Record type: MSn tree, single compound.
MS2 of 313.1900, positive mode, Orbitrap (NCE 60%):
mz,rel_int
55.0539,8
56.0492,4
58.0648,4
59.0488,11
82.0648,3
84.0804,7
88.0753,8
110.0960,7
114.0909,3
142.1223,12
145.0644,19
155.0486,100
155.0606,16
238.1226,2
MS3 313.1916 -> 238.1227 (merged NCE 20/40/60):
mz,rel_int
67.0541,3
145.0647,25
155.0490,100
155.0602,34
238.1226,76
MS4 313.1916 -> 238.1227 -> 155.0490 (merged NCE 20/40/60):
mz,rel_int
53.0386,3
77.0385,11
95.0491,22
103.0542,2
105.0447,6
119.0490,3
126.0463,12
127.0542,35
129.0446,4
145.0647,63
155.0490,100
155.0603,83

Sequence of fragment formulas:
C19H25N2O2+ -(C3H9NO)-> C16H16NO+ -(C5H9N)-> C11H7O+
Identify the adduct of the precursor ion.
[M+H]+
Which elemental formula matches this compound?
C19H24N2O2
Compound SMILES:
COCCN1CCC(NC(=O)c2ccc3ccccc3c2)CC1
